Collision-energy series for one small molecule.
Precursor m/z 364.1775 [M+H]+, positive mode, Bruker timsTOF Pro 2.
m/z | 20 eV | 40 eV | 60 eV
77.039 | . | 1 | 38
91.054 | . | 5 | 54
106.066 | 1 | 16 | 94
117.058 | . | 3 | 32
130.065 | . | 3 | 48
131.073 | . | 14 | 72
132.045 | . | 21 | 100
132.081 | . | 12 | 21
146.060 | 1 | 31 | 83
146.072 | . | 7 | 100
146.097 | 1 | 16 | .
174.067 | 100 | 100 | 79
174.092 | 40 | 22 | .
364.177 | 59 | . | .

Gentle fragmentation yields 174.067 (C9H8N3O+) as the main ion, while stronger fragmentation makes 146.072 (C8H8N3+) the main ion.
- Identify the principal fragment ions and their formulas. 174.092 C11H12NO+; 174.067 C9H8N3O+; 146.097 C10H12N+; 146.072 C8H8N3+; 146.060 C9H8NO+; 132.081 C9H10N+; 132.045 C8H6NO+; 131.073 C9H9N+
- Molecular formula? C20H21N5O2
- Give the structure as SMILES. N(C(=O)C1CC1)c1cccc(CNC(=O)c2cnc3c(c2)c(C)nn3C)c1
